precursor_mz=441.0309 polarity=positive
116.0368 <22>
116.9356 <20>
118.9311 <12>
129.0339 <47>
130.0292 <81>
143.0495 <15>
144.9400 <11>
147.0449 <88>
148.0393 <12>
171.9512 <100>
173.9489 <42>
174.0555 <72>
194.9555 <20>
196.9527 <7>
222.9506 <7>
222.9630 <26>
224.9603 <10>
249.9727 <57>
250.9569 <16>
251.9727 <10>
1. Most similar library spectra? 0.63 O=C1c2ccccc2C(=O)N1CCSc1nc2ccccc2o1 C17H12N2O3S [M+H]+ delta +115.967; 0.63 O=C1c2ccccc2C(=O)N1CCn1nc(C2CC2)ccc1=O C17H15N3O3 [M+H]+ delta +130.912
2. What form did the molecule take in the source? [M+H]+
3. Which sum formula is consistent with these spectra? C18H13BrN6O3
4. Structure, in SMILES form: c1cc(-n2cc(Br)cn2)nnc1C(=O)NCCN1C(=O)c2ccccc2C1=O
5. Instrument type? Bruker timsTOF Pro 2
6. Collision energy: 60 eV
7. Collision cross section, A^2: 198.6
